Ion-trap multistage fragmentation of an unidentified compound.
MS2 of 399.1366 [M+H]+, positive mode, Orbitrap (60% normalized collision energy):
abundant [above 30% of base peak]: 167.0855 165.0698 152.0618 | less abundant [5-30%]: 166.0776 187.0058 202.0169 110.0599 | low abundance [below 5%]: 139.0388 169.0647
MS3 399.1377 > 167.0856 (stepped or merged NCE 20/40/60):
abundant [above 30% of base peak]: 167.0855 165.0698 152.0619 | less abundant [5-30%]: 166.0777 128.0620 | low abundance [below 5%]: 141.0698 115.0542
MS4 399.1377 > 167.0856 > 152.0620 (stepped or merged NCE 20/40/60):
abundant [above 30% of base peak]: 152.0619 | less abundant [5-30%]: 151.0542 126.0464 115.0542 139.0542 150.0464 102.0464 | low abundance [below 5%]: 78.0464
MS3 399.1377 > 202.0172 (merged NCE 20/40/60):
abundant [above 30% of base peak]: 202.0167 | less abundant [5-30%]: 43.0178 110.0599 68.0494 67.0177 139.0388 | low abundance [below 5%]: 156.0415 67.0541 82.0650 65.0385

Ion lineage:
C21H23N2O4S+ -(C8H12N2O4S)-> C13H11+ -(CH3)-> C12H8+
C21H23N2O4S+ -(C14H15N)-> C7H8NO4S+
Formula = C21H22N2O4S
Smiles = Cc1oc(C)c(S(N)(=O)=O)c1C(=O)N(C)Cc1ccccc1-c1ccccc1
